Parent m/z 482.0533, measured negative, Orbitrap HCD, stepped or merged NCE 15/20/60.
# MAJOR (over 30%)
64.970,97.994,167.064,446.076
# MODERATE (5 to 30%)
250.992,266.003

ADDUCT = [M+Cl]-
CANDIDATE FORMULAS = C21H22ClN3O2S2 (-0.7 ppm), C10H25Cl2FN5O7P (-3.1 ppm), C13H21NO16 (-4.8 ppm); 162 CHNOPSFCl formulas within 5 ppm
FORMULA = C21H22ClN3O2S2
FRAGMENTS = 446.076 C21H21ClN3O2S2-, 64.970 HO2S-
RDBE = 12
SMILES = O=S(=O)(NCC1CCCN(c2nccs2)C1)c1cccc(-c2ccc(Cl)cc2)c1
